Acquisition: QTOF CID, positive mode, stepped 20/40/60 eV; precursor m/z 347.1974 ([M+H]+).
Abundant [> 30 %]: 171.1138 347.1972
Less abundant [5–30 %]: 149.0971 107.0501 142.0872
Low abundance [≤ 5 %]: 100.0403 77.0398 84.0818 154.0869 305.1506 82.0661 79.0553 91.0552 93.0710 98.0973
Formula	C19H26N2O4
Diagnostic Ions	77.0398 = phenyl
Smiles	CCCOc1cccc(CC(=O)N2CCC(CN3CCOC3=O)C2)c1
